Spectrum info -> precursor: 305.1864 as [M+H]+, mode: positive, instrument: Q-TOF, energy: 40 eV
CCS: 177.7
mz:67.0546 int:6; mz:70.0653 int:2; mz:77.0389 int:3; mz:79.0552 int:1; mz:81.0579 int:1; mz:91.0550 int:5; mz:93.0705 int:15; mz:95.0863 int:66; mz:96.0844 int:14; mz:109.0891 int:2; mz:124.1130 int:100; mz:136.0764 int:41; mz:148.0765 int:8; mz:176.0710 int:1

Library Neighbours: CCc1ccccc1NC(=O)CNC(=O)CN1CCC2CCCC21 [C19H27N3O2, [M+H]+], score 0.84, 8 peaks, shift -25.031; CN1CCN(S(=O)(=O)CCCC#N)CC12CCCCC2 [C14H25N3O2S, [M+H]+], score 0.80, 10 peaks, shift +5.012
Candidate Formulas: C17H24N2O3 (+1.4 ppm), C14H25FN2O4 (-2.3 ppm), C11H25N6O2P (+4.8 ppm), C15H21FN6 (-6.7 ppm), C17H24F4 (-7.5 ppm); 15 CHNOPSFCl formulas within 10 ppm
Formula: C17H24N2O3
Fragments: 136.0764 C8H10NO+; 124.1130 C8H14N+; 95.0863 C7H11+
Smiles: C(NCC1(O)CCCCC1)C(=O)N1CCOc2ccccc21
Name: 1-(3,4-dihydro-2H-1,4-benzoxazin-4-yl)-2-{[(1-hydroxycyclohexyl)methyl]amino}ethan-1-one
